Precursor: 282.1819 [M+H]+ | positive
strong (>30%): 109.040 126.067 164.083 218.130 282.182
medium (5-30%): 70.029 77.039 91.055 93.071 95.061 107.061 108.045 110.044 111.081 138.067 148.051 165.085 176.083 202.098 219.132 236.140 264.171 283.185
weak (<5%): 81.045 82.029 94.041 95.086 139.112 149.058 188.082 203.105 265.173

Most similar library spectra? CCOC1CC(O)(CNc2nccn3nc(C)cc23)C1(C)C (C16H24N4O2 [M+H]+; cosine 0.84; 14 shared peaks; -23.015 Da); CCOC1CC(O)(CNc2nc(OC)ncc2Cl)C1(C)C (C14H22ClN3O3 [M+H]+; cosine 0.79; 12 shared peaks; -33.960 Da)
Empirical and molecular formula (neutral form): C14H23N3O3
Interpreted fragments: 218.130 C12H16N3O+; 164.083 C8H10N3O+; 109.040 C5H5N2O+
Functional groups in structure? alcohol; methoxy; pyrimidine
Tentative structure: C1(O)(CNc2nccc(OC)n2)CC(OCC)C1(C)C
Which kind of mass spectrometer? Bruker timsTOF Pro 2
Collision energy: stepped 20/40/60 eV
Collision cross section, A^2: 166.5
